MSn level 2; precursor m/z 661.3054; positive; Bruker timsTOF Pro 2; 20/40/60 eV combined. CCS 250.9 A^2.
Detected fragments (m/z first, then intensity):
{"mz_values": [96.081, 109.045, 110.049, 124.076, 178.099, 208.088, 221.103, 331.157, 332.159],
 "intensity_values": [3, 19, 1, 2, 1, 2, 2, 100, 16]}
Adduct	[2M+H]+
Neutral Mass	330.1492
Formula	C17H19FN4O2
Diagnostic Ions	109.045 = fluorobenzyl
Groups	amide, secondary amine, benzene ring, pyrrolidine, aryl fluoride
Smiles	O=C(Cc1noc(C23CCC2CNC3)n1)NCc1ccccc1F
Name	rac-2-{5-[(1R,5R)-3-azabicyclo[3.2.0]heptan-1-yl]-1,2,4-oxadiazol-3-yl}-N-[(2-fluorophenyl)methyl]acetamide
